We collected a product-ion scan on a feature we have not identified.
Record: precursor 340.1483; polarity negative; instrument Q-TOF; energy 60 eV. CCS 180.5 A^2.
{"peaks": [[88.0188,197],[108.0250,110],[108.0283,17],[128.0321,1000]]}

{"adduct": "[M-H]-", "formula": "C16H21F2N3O3", "smiles": "C(=O)(NCCCN1CCC(O)CC1)C(=O)Nc1ccc(F)c(F)c1", "name": "N'-(3,4-difluorophenyl)-N-[3-(4-hydroxypiperidin-1-yl)propyl]ethanediamide"}
